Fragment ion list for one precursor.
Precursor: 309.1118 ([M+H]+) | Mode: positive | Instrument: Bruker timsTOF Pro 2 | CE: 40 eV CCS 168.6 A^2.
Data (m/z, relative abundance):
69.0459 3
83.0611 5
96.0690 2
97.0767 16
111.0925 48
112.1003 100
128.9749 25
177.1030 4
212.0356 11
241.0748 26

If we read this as [M+H]+, the neutral should be 309.1118 - 1.0073 = 308.1045 Da.
10 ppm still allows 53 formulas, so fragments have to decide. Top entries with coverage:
C14H17ClN4O2 +1.7 ppm, 100%
C12H16N6O2S -3.3 ppm, 100%
C9H18Cl2N8 +4.5 ppm, 100%
Tie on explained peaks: C14H17ClN4O2 vs C9H18Cl2N8. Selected C14H17ClN4O2 at +1.7 ppm, RDBE 8.
Reading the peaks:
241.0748 C11H14ClN2O2+, loss of C3H4N2
212.0356 C9H9ClN2O2+, loss of C5H9N2
177.1030 C10H13N2O+, loss of C4H5ClN2O
128.9749 C5H2ClO2+, loss of C9H16N4
112.1003 C6H12N2+, loss of C8H6ClN2O2
111.0925 C6H11N2+, loss of C8H7ClN2O2
97.0767 C5H9N2+, loss of C9H9ClN2O2
83.0611 C4H7N2+, loss of C10H11ClN2O2
69.0459 C3H5N2+, loss of C11H13ClN2O2
For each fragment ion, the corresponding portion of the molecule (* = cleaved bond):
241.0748 *C1CN(C(=O)c2ccc(Cl)o2)CCN1CC
212.0356 *C1CN(C(=O)c2ccc(Cl)o2)CCN1*
128.9749 *C(=O)c1ccc(Cl)o1
112.1003 *C1CN(*)CCN1CC
Final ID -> CCN1CCN(C(=O)c2ccc(Cl)o2)CC1c1ncc[nH]1 | C14H17ClN4O2
